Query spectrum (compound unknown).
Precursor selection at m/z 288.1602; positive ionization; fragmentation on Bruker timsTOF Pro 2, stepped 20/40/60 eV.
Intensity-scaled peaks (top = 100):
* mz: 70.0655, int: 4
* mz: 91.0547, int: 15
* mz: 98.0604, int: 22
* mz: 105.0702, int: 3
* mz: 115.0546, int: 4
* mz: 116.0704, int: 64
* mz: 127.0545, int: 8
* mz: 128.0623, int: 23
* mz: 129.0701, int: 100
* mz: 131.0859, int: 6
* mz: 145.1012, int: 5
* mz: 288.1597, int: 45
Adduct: [M+H]+
Formula: C17H21NO3
Name: 1-[2-(1,2,3,4-tetrahydronaphthalen-2-yl)acetyl]pyrrolidine-3-carboxylic acid
Smiles: O=C(O)C1CCN(C(=O)CC2CCc3ccccc3C2)C1
